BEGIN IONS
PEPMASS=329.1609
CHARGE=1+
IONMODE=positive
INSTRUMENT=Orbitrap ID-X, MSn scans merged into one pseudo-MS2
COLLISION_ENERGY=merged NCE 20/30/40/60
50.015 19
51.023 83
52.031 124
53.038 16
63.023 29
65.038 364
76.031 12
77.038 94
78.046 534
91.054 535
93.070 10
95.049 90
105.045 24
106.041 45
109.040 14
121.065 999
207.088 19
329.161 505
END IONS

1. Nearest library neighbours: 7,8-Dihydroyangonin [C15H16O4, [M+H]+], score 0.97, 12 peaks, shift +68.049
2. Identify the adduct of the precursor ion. [M+H]+
3. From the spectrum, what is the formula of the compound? C17H20N4O3
4. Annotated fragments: 121.065 C8H9O+, 91.054 C7H7+, 78.046 C6H6+
5. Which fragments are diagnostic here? 91.054 = benzyl/tropylium; 77.038 = phenyl
6. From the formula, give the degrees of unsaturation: 10
7. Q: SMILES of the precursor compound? COc1cccc(CNC(=O)c2cc(N3CCOCC3)ncn2)c1
